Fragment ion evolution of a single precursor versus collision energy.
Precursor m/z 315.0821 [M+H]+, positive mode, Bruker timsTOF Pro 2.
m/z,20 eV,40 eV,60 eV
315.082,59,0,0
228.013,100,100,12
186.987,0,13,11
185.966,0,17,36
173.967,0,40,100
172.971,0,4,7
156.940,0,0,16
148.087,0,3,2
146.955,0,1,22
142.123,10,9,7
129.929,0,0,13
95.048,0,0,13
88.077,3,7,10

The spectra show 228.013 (C8H11BrN3+) as the strongest signal at low energy, with 173.967 (C4H5BrN3+) taking its place at high energy.
Question: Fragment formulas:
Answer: 228.013 C8H11BrN3+; 185.966 C5H5BrN3+; 173.967 C4H5BrN3+; 156.940 C4H2BrN2+; 142.123 C8H16NO+; 95.048 C6H7O+
Question: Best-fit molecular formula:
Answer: C12H19BrN4O
Question: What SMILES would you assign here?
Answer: CC(C)(CNc1ncncc1Br)N1CCOCC1
Question: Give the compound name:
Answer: 5-bromo-N-[2-methyl-2-(morpholin-4-yl)propyl]pyrimidin-4-amine
